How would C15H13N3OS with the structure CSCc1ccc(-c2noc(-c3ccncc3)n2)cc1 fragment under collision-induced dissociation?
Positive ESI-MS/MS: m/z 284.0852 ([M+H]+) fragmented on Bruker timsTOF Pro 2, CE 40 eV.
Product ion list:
Large (30-100%)	79.042
Medium (5-30%)	78.034 / 106.029
CCS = 179.3
